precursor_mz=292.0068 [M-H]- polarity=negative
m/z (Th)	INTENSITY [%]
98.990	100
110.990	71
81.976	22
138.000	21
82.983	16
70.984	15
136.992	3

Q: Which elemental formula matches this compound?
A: C11H8ClN5OS
Q: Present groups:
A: thioether, benzene ring, aryl chloride
Q: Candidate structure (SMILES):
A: Clc1ccc(-c2nnc(CSc3nnc[nH]3)o2)cc1
Q: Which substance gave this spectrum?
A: 2-(4-chlorophenyl)-5-[(4H-1,2,4-triazol-3-ylsulfanyl)methyl]-1,3,4-oxadiazole
Q: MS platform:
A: Bruker timsTOF Pro 2
Q: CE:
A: 40 eV
Q: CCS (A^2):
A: 161.3
